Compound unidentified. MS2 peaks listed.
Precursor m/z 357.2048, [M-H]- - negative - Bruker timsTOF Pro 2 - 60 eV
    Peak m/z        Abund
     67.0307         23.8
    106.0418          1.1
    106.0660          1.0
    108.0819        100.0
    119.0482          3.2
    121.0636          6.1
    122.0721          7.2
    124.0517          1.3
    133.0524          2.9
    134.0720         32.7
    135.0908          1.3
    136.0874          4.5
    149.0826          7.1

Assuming [M-H]-, subtracting the adduct gives 357.2048 + 1.0073 = 358.2121 Da for the neutral.
Formula: C18H26N6O2, +1.0 ppm, RDBE 9 (one of 41 candidates at 10 ppm).
Here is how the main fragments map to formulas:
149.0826 C7H9N4-, loss of C11H16N2O2
136.0874 C7H10N3-, loss of C11H15N3O2
134.0720 C7H8N3-, loss of C11H17N3O2
122.0721 C6H8N3-, loss of C12H17N3O2
67.0307 C3H3N2-, loss of C15H22N4O2
Fragment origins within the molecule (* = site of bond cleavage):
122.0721 *CCC(*)c1nc(C)n[nH]1
67.0307 *c1ccnn1*
Record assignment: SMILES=Cc1n[nH]c(C2CCOC2CN(C)C(=O)c2ccnn2CC2CCC2)n1; formula=C18H26N6O2
Note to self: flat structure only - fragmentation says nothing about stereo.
